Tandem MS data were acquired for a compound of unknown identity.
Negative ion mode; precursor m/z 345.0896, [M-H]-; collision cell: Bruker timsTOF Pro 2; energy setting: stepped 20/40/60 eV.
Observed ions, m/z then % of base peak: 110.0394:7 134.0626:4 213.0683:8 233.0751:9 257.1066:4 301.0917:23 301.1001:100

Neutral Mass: 346.0965
Precursor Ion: C17H14FN2O5-
Fragments: 301.1001 C16H14FN2O3-, 233.0751 C12H10FN2O2-, 110.0394 C6H5FN-
Neutral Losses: CO2 (carbon dioxide) to 301.1001
Formula: C17H15FN2O5
Rdbe: 11
Groups: carboxylic acid, amide, lactam, benzene ring, furan, aryl fluoride
Smiles: O=C(O)c1ccc(C(=O)NC2CCCN(c3ccccc3F)C2=O)o1
